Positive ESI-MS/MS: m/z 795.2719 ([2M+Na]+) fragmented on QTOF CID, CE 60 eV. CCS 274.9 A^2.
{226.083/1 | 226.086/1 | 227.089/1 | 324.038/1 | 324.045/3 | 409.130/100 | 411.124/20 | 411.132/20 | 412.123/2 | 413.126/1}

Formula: C21H23ClN2O3
Smiles: c1(Cl)cccc(CNC(=O)COc2ccccc2C(=O)N2CCCCC2)c1
